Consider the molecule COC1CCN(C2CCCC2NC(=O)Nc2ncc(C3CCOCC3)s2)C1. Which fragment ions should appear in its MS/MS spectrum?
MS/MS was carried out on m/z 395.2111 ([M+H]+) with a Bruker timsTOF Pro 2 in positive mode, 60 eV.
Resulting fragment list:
# +++ (over 30%)
67.0546; 70.0655; 136.1121; 168.1388; 179.1186; 185.0744; 211.0542; 211.1452
# ++ (5 to 30%)
84.0809; 102.0919; 140.1068; 166.1225
Collision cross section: 203.5
